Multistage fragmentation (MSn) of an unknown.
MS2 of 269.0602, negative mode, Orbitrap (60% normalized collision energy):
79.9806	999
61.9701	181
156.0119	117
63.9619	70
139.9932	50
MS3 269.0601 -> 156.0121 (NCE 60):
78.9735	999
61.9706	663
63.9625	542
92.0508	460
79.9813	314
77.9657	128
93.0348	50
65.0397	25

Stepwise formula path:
C11H13N2O4S- -(C5H7NO2)-> C6H6NO2S-
Precursor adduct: [M-H]-. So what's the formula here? C11H14N2O4S. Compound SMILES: CN(CC=C)c1ccc(S(N)(=O)=O)cc1C(=O)O.
